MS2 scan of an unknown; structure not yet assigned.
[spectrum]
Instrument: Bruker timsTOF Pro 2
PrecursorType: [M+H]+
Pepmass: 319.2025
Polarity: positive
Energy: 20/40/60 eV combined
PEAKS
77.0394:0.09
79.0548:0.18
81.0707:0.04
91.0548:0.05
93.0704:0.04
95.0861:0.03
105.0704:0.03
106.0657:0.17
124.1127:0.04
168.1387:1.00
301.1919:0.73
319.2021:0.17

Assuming [M+H]+, what neutral mass results? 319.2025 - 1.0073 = 318.1952 Da.
Mass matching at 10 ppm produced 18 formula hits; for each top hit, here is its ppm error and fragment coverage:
C11H26N8OS +0.6 ppm, 100%
C18H26N2O3 +2.8 ppm, 100%
C12H27N6O2P +6.0 ppm, 100%
Equal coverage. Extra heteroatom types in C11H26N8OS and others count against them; C18H26N2O3 stands (+2.8 ppm, RDBE 7).
My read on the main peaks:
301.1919 C18H25N2O2+, loss of water (H2O)
168.1387 C10H18NO+, loss of C8H9NO2
124.1127 C8H14N+, loss of C10H13NO3
106.0657 C7H8N+, loss of C11H19NO3
93.0704 C7H9+, loss of C11H18N2O3
91.0548 C7H7+, loss of C11H20N2O3
81.0707 C6H9+, loss of C12H18N2O3
79.0548 C6H7+, loss of C12H20N2O3
77.0394 C6H5+, loss of C12H22N2O3
These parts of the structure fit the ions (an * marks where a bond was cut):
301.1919 *CC1CCC2(CCOCC2)CN1C(=O)c1cccc(CC)n1
168.1387 *CC1CCC2(CCOCC2)CN1*
106.0657 *c1cccc(CC)n1
Structure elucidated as C1CC2(CCO1)CCC(CO)N(C(=O)c1cccc(CC)n1)C2; its formula is C18H26N2O3.
